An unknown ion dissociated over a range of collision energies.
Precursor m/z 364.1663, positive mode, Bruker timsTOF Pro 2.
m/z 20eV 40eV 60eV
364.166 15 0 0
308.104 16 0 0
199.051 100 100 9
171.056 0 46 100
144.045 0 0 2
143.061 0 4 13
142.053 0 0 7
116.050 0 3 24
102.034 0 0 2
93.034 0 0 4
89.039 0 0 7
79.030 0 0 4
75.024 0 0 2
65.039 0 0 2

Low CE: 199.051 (C11H7N2O2+) most intense. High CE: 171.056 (C10H7N2O+) most intense.
adduct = [M+H]+
fragments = 308.104 C17H14N3O3+; 199.051 C11H7N2O2+; 171.056 C10H7N2O+; 143.061 C9H7N2+
formula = C21H21N3O3
smiles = CC(C)(C)c1ccc(O)c(NC(=O)c2cccc(Oc3cnccn3)c2)c1
